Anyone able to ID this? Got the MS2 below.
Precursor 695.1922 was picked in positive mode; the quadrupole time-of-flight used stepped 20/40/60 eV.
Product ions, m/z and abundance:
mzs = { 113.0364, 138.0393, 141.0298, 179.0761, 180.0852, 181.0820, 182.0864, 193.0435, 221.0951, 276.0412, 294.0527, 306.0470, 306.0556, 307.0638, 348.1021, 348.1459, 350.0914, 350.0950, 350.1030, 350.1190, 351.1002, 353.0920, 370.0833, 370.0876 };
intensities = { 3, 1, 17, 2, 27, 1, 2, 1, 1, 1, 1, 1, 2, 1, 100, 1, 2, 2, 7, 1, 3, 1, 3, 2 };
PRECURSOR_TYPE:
[2M+H]+
Which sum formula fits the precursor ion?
C32H35N6O8S2+
Annotate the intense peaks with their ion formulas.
180.0852 C10H14NS+; 141.0298 C5H5N2O3+
How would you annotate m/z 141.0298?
C5H5N2O3+
Predicted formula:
C16H17N3O4S
Functional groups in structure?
amide; imide; urea; thioether; benzene ring
Annotation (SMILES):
CC1CCN(C(=O)CN2C(=O)C(=O)N(C)C2=O)c2ccccc2S1
